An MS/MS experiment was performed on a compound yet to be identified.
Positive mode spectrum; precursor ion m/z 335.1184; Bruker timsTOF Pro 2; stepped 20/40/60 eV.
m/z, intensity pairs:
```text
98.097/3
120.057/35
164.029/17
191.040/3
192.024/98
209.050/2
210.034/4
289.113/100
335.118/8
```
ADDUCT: [M+H]+
FORMULA: C15H18N4O3S
SMILES: Cn1cc(-c2nc(C(=O)NC3(C(=O)O)CCCCC3)cs2)cn1
